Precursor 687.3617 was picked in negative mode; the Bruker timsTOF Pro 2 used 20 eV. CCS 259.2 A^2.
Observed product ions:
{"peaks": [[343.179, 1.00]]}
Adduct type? [2M-H]-
Provide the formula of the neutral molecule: C18H24N4O3
